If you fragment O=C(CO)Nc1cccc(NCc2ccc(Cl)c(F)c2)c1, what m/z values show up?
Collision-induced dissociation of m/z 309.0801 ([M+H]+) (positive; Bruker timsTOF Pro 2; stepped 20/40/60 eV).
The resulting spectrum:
[107.030,8]
[108.037,5]
[108.069,3]
[116.991,3]
[143.007,100]
[166.074,4]
[179.082,3]
[251.076,6]
[309.081,14]
CCS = 174.6
